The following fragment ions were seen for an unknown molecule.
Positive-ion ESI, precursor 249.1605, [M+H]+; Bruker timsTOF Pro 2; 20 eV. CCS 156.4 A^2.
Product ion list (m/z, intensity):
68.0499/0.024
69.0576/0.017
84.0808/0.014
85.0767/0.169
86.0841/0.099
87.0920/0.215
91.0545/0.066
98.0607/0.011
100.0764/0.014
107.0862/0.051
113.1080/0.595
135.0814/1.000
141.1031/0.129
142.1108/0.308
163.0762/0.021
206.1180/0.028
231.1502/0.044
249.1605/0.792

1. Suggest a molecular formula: C14H20N2O2
2. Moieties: amide, secondary amine, benzene ring, piperazine
3. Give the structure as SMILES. Cc1ccccc1OC(C)C(=O)N1CCNCC1
